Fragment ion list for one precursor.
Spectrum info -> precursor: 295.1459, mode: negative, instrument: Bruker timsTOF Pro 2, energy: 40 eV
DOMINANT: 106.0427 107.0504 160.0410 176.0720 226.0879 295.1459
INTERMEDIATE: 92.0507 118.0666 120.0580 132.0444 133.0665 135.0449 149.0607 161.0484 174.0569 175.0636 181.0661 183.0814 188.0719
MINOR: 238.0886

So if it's [M-H]-, the molecule itself is 295.1459 + 1.0073 = 296.1532 Da.
Formula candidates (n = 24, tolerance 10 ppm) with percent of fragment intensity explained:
C9H22FN6O2P +2.0 ppm, 87%
C18H20N2O2 +2.4 ppm, 98%
C8H18F2N8O2 +3.7 ppm, 96%
C13H21ClN6 +5.2 ppm, 86%
C18H20N2O2 is favoured by the fragmentation data (+2.4 ppm; RDBE 10).
Breaking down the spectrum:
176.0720 C10H10NO2-, loss of C8H9N
174.0569 C10H8NO2-, loss of C8H11N
161.0484 C9H7NO2-, loss of C9H12N
160.0410 C9H6NO2-, loss of C9H13N
149.0607 C9H9O2-, loss of C9H10N2
107.0504 C7H7O-, loss of C11H12N2O
106.0427 C7H6O-, loss of C11H13N2O
Rough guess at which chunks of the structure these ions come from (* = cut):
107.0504 *c1cc(C)cc(O)c1
106.0427 *c1cc(C)cc(O)c1
Formula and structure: C18H20N2O2; C1CN(c2ccccc2)CCN1C(=O)c1cc(C)cc(O)c1
